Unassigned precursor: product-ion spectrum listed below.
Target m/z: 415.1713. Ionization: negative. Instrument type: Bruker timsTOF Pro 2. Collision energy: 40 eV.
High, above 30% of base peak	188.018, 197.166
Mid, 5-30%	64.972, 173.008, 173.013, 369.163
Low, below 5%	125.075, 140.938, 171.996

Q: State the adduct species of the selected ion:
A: [M+HCOO]-
Q: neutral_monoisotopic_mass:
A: 370.1726
Q: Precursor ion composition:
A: C19H28FN2O5S-
Q: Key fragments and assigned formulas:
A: 369.163 C18H26FN2O3S-; 197.166 C11H21N2O-; 188.018 C7H7FNO2S-; 173.008 C7H6FO2S-; 64.972 HO2S-
Q: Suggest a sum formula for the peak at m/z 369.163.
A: C18H26FN2O3S-
Q: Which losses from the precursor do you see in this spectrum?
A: CH2O2 (formic acid from the adduct) to 369.163
Q: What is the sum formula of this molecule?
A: C18H27FN2O3S
Q: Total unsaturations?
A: 6
Q: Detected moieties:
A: amide, sulfonamide, benzene ring, piperidine, aryl fluoride
Q: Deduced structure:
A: CC(C)C(C)NC(=O)C1CCN(S(=O)(=O)Cc2ccc(F)cc2)CC1
